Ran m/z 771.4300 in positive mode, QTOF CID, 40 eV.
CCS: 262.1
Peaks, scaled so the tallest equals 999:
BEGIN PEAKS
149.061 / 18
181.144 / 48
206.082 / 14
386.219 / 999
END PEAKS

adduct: [2M+H]+
formula: C20H27N5O3
rdbe: 10
smiles: CCOc1ccccc1C(=O)NCC(=O)N1CCn2c(C(C)C)nnc2C1C
